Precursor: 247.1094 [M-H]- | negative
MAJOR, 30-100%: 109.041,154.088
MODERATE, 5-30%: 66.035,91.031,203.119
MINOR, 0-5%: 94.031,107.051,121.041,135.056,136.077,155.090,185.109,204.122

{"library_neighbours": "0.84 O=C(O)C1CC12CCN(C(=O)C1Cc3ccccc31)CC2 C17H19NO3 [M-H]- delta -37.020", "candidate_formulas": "C13H16N2O3 (+2.4 ppm), C12H21ClO3 (-5.0 ppm), C8H17ClN6O (+5.8 ppm), C8H16F4N2O2 (+7.6 ppm), C13H19ClF2 (+9.4 ppm); 11 CHNOPSFCl formulas within 10 ppm", "formula": "C13H16N2O3", "neutral_losses": "CO2 (carbon dioxide) to 203.119", "smiles": "O=C(O)C1CC12CCN(C(=O)c1ccc[nH]1)CC2", "instrument": "Bruker timsTOF Pro 2", "collision_energy": "40 eV", "ccs": "154.6"}
